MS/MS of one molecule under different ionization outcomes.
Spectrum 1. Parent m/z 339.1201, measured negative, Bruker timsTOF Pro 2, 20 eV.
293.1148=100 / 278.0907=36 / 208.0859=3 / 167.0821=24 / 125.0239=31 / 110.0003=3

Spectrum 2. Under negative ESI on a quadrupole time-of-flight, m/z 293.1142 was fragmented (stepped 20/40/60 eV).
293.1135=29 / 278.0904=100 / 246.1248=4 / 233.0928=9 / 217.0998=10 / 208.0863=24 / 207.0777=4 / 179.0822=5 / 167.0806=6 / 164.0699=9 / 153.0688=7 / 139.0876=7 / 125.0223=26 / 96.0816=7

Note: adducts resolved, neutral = 294.1219 from 339.1201 as [M+HCOO]-, 294.1215 from 293.1142 as [M-H]-.
Q: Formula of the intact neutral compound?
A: C14H18N2O5
Q: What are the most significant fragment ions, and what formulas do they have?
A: from the [M-H]- precursor, 278.0904 C13H14N2O5-; 233.0928 C12H13N2O3-; 217.0998 C12H13N2O2-; 208.0863 C10H12N2O3-; 164.0699 C9H10NO2-
Q: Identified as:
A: 1-(5-methoxy-4-oxo-4H-pyran-2-carbonyl)-N-methylpiperidine-2-carboxamide
Q: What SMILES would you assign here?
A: c1oc(C(=O)N2CCCCC2C(=O)NC)cc(=O)c1OC
